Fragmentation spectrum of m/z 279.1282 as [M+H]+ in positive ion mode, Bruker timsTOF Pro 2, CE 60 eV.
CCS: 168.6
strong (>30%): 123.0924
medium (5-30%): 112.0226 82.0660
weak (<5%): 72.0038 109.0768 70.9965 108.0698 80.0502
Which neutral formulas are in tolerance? C13H18N4OS (+2.8 ppm), C12H20ClFN2O2 (+4.3 ppm), C11H20FN2O3P (+4.9 ppm); 21 CHNOPSFCl formulas within 10 ppm
What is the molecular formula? C13H18N4OS
Fragment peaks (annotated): 123.0924 C7H11N2+, 112.0226 C5H6NS+
Key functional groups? amide, pyrazole, thiazole
Top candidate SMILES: Cc1csc(CNC(=O)Cc2c(C)nn(C)c2C)n1
